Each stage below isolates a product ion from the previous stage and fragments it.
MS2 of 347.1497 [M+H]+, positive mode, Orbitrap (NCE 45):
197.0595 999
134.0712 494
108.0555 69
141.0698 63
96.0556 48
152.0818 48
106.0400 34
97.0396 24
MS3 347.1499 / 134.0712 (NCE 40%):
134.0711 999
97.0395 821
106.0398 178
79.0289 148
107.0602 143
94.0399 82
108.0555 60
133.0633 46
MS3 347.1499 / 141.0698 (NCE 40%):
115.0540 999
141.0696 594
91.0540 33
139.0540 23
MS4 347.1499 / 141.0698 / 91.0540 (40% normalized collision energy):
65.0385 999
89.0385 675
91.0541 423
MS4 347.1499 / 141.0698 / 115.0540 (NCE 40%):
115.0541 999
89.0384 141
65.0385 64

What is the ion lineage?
C20H19N4O2+, minus C13H11NO2 gives C7H8N3+
C20H19N4O2+, minus C9H10N4O2 gives C11H9+, minus C4H2 gives C7H7+
C20H19N4O2+, minus C9H10N4O2 gives C11H9+, minus C2H2 gives C9H7+
1. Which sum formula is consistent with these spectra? C20H18N4O2
2. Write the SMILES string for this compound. O=C(c1ccc(Oc2ccccc2)cc1)N1CC(Nc2ncccn2)C1
